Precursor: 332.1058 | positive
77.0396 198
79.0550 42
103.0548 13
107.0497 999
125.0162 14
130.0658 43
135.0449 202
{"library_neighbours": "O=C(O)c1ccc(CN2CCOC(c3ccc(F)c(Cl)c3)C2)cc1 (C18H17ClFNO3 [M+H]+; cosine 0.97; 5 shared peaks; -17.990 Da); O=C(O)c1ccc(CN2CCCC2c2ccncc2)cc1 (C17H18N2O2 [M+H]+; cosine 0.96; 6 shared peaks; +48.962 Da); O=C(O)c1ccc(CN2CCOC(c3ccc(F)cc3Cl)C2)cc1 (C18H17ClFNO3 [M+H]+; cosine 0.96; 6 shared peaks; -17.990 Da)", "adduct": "[M+H]+", "formula": "C18H18ClNO3", "precursor_ion": "C18H19ClNO3+", "fragments": "135.0449 C8H7O2+; 130.0658 C9H8N+; 107.0497 C7H7O+; 79.0550 C6H7+; 77.0396 C6H5+", "smiles": "OC(=O)c1ccc(CN2CCOC(c3ccc(Cl)cc3)C2)cc1", "name": "4-{[2-(4-chlorophenyl)morpholin-4-yl]methyl}benzoic acid", "instrument": "Bruker timsTOF Pro 2", "collision_energy": "60 eV", "ccs": "185.2"}
